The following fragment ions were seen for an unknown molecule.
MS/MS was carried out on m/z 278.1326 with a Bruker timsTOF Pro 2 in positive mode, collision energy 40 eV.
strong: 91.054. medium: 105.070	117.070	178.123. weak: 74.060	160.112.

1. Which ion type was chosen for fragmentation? [M+H]+
2. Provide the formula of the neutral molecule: C14H19N3OS
3. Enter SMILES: Cc1nnc(CN(C)C(CO)Cc2ccccc2)s1
